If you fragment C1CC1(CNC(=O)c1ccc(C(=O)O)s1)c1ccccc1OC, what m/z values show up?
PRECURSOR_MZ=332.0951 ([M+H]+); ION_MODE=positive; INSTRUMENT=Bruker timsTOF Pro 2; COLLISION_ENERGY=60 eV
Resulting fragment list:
DOMINANT [> 30 %]:
110.9904 154.9803 91.0548 131.0496
INTERMEDIATE [5–30 %]:
82.9951 121.0650 146.0729 103.0546 105.0700 128.0627 129.0698 77.0387
CCS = 177.4
